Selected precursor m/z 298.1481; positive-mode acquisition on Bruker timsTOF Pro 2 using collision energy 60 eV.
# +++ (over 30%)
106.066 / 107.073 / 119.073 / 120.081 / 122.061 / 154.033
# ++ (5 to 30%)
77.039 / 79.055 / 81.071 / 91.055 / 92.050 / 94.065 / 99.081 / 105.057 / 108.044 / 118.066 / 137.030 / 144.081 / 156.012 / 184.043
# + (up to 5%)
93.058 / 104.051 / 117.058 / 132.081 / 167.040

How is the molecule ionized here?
[M+H]+
What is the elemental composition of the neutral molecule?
C15H23NO3S
Inferred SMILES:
S(=O)(=O)(CC)c1ccc(N(C)CC2CCOCC2)cc1
